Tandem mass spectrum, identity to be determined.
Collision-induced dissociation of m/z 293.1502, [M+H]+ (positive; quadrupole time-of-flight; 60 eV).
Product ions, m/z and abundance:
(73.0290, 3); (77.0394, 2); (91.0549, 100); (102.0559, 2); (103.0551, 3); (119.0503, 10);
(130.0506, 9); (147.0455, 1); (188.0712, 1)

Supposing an [M+H]+ ion, M works out to 293.1502 - 1.0073 = 292.1429 Da.
Considering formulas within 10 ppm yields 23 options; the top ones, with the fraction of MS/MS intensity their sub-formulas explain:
C12H21FN2O5 -1.8 ppm, 100%
C15H20N2O4 +2.1 ppm, 100%
C13H17FN6O -6.4 ppm, 98%
C8H17FN8O3 +7.4 ppm, 100%
Rather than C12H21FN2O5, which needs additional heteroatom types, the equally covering C15H20N2O4 is selected (+2.1 ppm, RDBE 7).
Key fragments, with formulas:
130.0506 C5H8NO3+, loss of C10H13NO
119.0503 C8H7O+, loss of C7H14N2O3
91.0549 C7H7+, loss of C8H14N2O4; benzyl/tropylium
73.0290 C3H5O2+, loss of C12H16N2O2
It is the C15H20N2O4 compound drawn as CN(C)CCN(CC(=O)O)C(=O)C1Cc2ccccc2O1.
